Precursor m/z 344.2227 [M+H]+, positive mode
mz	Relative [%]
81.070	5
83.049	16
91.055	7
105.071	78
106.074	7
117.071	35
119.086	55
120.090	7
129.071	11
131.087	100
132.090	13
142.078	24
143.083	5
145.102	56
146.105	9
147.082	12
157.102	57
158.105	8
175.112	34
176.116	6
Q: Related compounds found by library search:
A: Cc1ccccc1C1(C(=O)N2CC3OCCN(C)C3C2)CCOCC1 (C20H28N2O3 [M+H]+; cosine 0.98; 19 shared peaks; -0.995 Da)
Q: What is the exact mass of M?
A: 343.2147
Q: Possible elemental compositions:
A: C21H29NO3 (+2.0 ppm), C11H30FN7O2S (-3.3 ppm), C15H30N5O2P (+5.0 ppm); 20 CHNOPSFCl formulas within 10 ppm
Q: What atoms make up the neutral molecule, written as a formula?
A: C21H29NO3
Q: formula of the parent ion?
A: C21H30NO3+
Q: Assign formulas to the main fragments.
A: 175.112 C12H15O+, 157.102 C12H13+, 145.102 C11H13+, 142.078 C11H10+, 131.087 C10H11+, 119.086 C9H11+, 117.071 C9H9+, 105.071 C8H9+
Q: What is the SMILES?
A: Cc1ccccc1C1(C(=O)N2CCOC(C3CCC3)C2)CCOCC1
Q: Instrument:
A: Bruker timsTOF Pro 2
Q: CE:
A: 40 eV
Q: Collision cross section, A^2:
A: 176.8
